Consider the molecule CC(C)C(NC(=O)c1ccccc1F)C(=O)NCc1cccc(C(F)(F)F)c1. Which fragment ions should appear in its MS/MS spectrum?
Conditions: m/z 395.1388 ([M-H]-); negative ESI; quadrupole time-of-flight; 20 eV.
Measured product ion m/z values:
(174.0927 18) [C11H12NO-]|(256.0459 5)|(276.0640 3)|(299.1016 95) [C14H14F3N2O2-]|(375.1320 10) [C20H18F3N2O2-]|(395.1397 100) [C20H19F4N2O2-]
Ion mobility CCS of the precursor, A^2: 191.1
